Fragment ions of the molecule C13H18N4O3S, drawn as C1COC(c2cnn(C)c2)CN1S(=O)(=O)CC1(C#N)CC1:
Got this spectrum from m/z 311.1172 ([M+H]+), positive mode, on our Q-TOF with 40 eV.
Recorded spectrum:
tall (30-100%): 136.088 [C7H10N3+] / 111.056 [C5H7N2O+] / 109.077 [C6H9N2+]. medium (5-30%): 167.105 / 107.062 [C6H7N2+] / 95.061 [C5H7N2+] / 83.061 [C4H7N2+] / 80.050 [C5H6N+].
